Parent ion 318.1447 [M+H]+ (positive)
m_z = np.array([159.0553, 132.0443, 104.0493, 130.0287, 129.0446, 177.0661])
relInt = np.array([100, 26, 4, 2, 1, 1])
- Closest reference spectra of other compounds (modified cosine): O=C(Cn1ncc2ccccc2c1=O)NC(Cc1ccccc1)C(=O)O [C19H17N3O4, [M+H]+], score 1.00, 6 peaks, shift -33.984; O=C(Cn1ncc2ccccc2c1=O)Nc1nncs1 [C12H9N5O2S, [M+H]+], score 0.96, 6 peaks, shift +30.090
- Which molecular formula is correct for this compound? C16H19N3O4
- Assigned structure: CC(C)CC(NC(=O)Cn1ncc2ccccc2c1=O)C(=O)O
- Which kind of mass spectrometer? Orbitrap ID-X
- CE: 60% (normalized)
